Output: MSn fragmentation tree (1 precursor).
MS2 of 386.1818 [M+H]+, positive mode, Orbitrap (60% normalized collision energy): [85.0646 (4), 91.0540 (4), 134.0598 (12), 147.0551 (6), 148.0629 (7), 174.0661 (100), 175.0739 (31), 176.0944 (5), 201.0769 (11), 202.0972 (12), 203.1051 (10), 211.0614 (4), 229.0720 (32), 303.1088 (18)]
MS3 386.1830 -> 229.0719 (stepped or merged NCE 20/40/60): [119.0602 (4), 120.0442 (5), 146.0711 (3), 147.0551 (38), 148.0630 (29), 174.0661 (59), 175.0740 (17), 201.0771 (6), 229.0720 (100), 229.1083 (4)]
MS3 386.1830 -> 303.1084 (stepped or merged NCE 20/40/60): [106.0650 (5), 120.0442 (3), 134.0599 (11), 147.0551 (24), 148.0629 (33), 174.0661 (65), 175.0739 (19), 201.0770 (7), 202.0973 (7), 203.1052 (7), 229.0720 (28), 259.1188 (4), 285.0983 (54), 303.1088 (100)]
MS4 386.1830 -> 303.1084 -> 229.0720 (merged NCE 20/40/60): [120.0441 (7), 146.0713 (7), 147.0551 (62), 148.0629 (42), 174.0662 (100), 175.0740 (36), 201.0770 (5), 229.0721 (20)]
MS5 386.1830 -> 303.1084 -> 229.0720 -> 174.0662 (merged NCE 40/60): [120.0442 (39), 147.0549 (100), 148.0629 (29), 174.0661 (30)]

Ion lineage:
C19H24N5O4+ -(C8H15NO2)-> C11H9N4O2+
FORMULA: C19H23N5O4
SMILES: CCOc1ccc(N2CCn3c2nnc(C(=O)NCC2CCCO2)c3=O)cc1
